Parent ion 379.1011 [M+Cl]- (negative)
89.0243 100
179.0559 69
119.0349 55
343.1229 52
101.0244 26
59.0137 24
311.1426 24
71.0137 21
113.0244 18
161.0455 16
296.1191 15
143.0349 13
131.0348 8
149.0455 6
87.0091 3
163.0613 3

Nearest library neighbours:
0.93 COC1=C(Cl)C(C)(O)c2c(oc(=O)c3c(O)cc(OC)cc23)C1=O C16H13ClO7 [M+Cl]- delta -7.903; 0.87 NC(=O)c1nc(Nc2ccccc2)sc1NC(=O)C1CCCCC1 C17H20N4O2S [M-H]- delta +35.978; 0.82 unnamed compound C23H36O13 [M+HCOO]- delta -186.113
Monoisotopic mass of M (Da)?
344.1319
Composition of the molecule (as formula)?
C12H24O11
Canonical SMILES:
OCC(O)C(O)C(OC1OC(CO)C(O)C(O)C1O)C(O)CO
Instrument:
Orbitrap ID-X
CE:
NCE 30%
